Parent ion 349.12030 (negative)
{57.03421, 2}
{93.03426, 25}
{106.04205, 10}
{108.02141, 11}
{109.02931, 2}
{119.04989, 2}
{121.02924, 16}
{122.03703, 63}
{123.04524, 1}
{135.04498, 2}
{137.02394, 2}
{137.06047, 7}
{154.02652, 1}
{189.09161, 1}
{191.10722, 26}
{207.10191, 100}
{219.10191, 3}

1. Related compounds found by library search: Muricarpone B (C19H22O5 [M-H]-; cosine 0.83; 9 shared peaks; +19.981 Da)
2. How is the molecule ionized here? [M+Cl]-
3. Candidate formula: C19H22O4
4. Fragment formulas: 207.10191 C12H15O3-; 191.10722 C12H15O2-; 122.03703 C7H6O2-
5. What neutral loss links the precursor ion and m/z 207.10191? C7H7ClO
6. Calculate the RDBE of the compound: 9
7. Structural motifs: ketone; phenol; benzene ring
8. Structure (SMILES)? O=C(CCCCc1ccc(O)cc1)CCc1ccc(O)c(O)c1
9. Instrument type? Orbitrap ID-X
10. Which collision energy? NCE 60
